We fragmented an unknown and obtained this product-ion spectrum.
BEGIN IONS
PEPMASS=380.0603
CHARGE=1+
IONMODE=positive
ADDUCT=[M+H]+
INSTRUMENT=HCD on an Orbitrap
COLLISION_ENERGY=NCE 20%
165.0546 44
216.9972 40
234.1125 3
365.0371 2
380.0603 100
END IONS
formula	C16H18BrN3O3
smiles	COc1cccc(C(=O)N2CC(Cn3cc(Br)cn3)C2)c1OC
